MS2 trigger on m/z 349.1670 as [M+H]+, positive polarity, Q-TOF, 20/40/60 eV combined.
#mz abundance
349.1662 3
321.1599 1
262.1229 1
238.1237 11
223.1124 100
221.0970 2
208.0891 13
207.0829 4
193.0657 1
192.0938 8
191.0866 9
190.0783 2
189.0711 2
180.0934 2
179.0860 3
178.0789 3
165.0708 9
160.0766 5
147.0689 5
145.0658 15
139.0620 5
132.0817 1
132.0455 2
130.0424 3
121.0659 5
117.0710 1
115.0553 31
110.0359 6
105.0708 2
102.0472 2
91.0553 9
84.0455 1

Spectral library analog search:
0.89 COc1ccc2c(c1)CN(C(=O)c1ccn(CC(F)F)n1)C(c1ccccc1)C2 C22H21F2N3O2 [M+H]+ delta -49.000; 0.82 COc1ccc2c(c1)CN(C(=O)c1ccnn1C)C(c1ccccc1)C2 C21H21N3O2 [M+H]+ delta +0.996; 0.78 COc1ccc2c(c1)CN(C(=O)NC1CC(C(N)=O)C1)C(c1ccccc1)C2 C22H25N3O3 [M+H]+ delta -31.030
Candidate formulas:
C13H26F2O8 (+0.4 ppm), C13H25F4N2O2P (+2.1 ppm), C20H20N4O2 (+3.2 ppm); 59 CHNOPSFCl formulas within 10 ppm
Write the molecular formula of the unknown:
C20H20N4O2
Proposed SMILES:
COc1ccc2c(c1)CN(C(=O)c1n[nH]nc1C)C(c1ccccc1)C2
